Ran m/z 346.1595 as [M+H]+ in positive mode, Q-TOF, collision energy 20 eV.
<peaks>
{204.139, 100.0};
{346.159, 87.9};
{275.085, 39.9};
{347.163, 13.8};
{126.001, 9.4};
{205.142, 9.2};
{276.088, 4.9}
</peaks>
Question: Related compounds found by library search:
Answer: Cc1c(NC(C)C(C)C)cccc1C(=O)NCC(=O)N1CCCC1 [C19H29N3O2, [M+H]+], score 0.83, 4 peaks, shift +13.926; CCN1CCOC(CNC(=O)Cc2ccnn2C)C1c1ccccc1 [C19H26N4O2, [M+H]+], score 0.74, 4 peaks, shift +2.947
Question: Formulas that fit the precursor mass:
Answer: C13H18F3N7O (-0.8 ppm), C15H21F6NO (-1.5 ppm), C18H23N3O2S (+3.3 ppm); 57 CHNOPSFCl formulas within 10 ppm
Question: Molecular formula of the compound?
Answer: C18H23N3O2S
Question: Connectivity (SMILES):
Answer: COc1ccc(C(CN2CCCC2)NC(=O)c2csnc2C)cc1
Question: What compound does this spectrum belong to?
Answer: N-[1-(4-methoxyphenyl)-2-(pyrrolidin-1-yl)ethyl]-3-methyl-1,2-thiazole-4-carboxamide
